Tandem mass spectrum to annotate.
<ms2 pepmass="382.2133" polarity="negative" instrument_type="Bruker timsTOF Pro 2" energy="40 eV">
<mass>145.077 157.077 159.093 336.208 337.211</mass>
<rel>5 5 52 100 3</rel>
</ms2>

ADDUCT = [M+HCOO]-
FRAGMENTS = 336.208 C21H26N3O-; 159.093 C10H11N2-; 145.077 C9H9N2-
FORMULA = C21H27N3O
SMILES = Cc1cc2ncn(CC(=O)NC34CC5CC(CC(C5)C3)C4)c2cc1C
